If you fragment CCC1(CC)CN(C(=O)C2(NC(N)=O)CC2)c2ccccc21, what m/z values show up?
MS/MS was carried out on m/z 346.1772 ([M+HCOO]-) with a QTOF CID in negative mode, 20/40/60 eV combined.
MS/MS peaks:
```text
• 125.035 — 73
• 172.114 — 2
• 174.128 — 16
• 300.172 — 100
```
CCS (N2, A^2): 180.1
